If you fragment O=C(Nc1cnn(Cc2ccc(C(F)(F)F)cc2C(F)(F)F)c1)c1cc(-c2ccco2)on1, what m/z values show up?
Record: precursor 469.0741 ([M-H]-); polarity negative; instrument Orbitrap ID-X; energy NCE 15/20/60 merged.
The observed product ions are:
dominant [over 30%]: 134.024 [C7H4NO2-], 65.998 [C3NO-]. minor [up to 5%]: 67.019 [C4H3O-], 90.035 [C6H4N-].
